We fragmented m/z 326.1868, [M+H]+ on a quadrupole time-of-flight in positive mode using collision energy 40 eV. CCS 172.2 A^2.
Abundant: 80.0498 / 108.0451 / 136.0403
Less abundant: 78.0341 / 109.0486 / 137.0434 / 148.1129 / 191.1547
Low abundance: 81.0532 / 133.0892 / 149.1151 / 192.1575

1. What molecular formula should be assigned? C19H23N3O2
2. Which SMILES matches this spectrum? n1(CC(=O)N2CCN(c3cccc(C)c3C)CC2)ccccc1=O
3. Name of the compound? 1-{2-[4-(2,3-dimethylphenyl)piperazin-1-yl]-2-oxoethyl}-1,2-dihydropyridin-2-one
